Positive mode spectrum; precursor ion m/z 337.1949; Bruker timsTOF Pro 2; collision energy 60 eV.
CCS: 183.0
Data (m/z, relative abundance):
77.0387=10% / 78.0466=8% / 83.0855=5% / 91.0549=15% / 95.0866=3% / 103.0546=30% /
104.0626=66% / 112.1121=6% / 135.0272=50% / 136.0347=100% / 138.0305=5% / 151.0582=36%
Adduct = [M+H]+
Formula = C18H28N2O2S
Smiles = COC1(C)CCCN(C(=O)NC(C)c2ccc(SC)cc2)CC1
